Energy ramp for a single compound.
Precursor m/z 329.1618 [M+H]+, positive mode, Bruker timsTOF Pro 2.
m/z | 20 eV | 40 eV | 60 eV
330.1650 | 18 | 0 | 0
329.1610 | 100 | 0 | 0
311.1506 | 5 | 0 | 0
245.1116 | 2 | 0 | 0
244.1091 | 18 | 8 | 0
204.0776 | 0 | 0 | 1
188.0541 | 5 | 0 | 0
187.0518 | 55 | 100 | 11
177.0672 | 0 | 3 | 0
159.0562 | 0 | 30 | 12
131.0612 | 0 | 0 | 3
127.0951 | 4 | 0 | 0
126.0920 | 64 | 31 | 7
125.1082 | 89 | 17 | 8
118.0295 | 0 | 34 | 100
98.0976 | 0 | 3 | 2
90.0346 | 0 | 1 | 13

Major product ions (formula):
244.1091 C13H14N3O2+, 187.0518 C10H7N2O2+, 159.0562 C9H7N2O+, 126.0920 C7H12NO+, 125.1082 C7H13N2+, 90.0346 C6H4N+
What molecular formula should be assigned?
C17H20N4O3
Resolved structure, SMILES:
Cc1nc2cc(C(=O)NC(C)CN3CCCC3=O)ccc2c(=O)[nH]1
